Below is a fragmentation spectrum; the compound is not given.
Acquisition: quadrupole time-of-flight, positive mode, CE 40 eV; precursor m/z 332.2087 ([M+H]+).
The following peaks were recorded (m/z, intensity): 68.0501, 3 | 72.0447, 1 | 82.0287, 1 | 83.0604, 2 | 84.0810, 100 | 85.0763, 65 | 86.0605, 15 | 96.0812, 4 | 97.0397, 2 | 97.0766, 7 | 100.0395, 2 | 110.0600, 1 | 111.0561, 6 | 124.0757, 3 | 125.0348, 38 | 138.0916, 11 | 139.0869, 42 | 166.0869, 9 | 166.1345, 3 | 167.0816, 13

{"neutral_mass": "331.2008", "precursor_ion": "C17H26N5O2+", "fragments": "139.0869 C7H11N2O+; 85.0763 C4H9N2+; 84.0810 C5H10N+", "diagnostic_ions": "84.0810 = tetrahydropyridinium (piperidine type)", "formula": "C17H25N5O2", "rdbe": "8", "groups": "amide; piperidine; pyrazole", "smiles": "CCCc1noc(CCC(=O)N2CCCC(n3cc(C)cn3)C2)n1"}
